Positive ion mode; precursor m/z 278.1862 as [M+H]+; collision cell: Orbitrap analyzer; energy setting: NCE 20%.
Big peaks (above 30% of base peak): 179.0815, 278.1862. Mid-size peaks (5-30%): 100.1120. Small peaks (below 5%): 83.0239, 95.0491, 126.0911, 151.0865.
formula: C15H23N3O2
smiles: Cc1noc(C2C(C(=O)N3CCCCCC3)C2(C)C)n1
